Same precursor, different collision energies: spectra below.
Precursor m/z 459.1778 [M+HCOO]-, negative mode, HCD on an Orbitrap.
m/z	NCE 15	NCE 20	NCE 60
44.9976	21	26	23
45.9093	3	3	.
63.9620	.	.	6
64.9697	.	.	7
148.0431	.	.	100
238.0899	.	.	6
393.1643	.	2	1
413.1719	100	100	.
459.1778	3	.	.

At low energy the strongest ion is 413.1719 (C20H27F2N2O3S-), but at high energy 148.0431 (C5H10NO2S-) outgrows it.
1. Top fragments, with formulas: 413.1719 C20H27F2N2O3S-, 148.0431 C5H10NO2S-
2. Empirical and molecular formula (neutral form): C20H28F2N2O3S
3. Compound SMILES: Cc1ccc(S(=O)(=O)N2CCCCC2)cc1C(=O)NCC1CCC(F)(F)CC1
